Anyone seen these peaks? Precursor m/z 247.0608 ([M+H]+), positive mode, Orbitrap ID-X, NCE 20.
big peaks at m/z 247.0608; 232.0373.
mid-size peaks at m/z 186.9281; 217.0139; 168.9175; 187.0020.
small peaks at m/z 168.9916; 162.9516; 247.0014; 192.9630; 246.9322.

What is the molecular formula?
C13H10O5
Putative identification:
Isopimpinellin
Annotated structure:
o1c(=O)ccc2c(OC)c3ccoc3c(OC)c12
